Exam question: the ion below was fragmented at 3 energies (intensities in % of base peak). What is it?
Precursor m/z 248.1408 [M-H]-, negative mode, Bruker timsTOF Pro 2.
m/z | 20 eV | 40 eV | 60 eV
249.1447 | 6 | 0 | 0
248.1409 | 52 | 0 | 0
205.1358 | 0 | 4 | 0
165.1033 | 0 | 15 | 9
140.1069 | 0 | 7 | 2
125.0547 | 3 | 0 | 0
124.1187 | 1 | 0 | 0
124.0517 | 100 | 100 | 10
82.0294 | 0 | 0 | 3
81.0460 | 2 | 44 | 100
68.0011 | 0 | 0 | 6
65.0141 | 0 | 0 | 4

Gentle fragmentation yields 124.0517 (C5H6N3O-) as the main ion, while stronger fragmentation makes 81.0460 (C4H5N2-) the main ion.
Q: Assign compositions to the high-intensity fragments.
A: 124.0517 C5H6N3O-, 81.0460 C4H5N2-
Q: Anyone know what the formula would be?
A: C13H19N3O2
Q: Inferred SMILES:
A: Cc1cc(NC(=O)C2CCCCCC2)nc(=O)[nH]1
Q: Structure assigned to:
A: N-(6-methyl-2-oxo-1,2-dihydropyrimidin-4-yl)cycloheptanecarboxamide
